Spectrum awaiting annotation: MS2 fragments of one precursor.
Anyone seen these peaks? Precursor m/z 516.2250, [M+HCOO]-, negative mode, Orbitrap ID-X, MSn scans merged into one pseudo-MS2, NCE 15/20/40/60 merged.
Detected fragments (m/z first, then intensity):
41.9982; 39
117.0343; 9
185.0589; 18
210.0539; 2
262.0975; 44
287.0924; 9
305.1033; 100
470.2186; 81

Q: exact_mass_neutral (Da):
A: 471.2270
Q: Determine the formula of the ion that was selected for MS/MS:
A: C28H30N5O5-
Q: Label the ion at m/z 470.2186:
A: C27H28N5O3-
Q: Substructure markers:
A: 41.9982 = cyanate
Q: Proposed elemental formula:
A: C27H29N5O3
Q: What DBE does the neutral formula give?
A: 16
Q: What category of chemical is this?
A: Diphenylethers
Q: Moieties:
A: amide; benzene ring; piperidine; pyrazole
Q: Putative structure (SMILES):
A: C=CC(=O)N1CCC(C2CCNc3c(C(N)=O)c(-c4ccc(Oc5ccccc5)cc4)nn32)CC1
Q: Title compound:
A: Zanubrutinib
